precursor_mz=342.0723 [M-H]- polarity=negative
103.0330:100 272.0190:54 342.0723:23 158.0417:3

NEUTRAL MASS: 343.0802
FORMULA: C14H15F2N3O3S
SMILES: CN=C1SC(CC(=O)Nc2ccc(OC(F)F)cc2)C(=O)N1C
INSTRUMENT: Orbitrap ID-X
COLLISION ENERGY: NCE 15
